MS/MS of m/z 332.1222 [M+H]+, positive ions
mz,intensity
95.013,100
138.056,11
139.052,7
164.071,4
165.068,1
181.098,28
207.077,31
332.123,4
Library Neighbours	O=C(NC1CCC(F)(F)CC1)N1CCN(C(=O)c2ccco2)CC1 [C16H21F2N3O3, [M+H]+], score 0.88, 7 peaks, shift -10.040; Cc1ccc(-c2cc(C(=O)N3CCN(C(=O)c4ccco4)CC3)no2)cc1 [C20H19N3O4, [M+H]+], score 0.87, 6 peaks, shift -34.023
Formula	C14H16F3N3O3
Precursor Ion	C14H17F3N3O3+
Fragments	207.077 C10H11N2O3+, 164.071 C9H10NO2+, 95.013 C5H3O2+
Smiles	O=C(NC1(C(F)(F)F)CC1)N1CCN(C(=O)c2ccco2)CC1
Instrument	Bruker timsTOF Pro 2
Collision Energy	20/40/60 eV combined
Ccs	164.8
